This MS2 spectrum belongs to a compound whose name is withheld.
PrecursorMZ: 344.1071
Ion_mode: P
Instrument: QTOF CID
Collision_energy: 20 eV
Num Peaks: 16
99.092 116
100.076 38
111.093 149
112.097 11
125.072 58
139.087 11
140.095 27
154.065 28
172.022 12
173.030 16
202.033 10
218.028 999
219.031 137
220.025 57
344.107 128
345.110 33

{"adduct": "[M+H]+", "fragments": "218.028 C11H8NO2S+; 111.093 C6H11N2+; 99.092 C5H11N2+", "formula": "C17H17N3O3S", "rdbe": "11", "groups": "aniline nitrogen, sulfonamide, benzene ring", "smiles": "CCCCc1noc(CN2c3cccc4cccc(c34)S2(=O)=O)n1"}
